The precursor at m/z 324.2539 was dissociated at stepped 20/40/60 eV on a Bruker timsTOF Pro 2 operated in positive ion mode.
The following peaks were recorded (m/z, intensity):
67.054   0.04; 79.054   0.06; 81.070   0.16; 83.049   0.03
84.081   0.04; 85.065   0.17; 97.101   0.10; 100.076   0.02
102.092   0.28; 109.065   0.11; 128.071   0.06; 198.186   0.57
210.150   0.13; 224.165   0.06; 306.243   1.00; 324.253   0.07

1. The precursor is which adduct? [M+H]+
2. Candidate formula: C19H33NO3
3. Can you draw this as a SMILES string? C1CCOC1CN(C(=O)CC1(O)CCCC1)C1CCC(C)CC1
